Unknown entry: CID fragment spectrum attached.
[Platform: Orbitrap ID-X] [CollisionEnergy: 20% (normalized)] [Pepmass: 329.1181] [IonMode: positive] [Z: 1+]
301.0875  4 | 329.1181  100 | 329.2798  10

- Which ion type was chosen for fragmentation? [M+H]+
- Precursor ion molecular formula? C19H18FO4+
- Note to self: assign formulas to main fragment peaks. 301.0875 C17H14FO4+
- Give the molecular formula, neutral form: C19H17FO4
- Substructures: benzene ring, aryl fluoride
- Molecular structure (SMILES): c1(=O)c(Oc2ccc(F)cc2)c(C)oc2c(C)c(OCC)ccc12
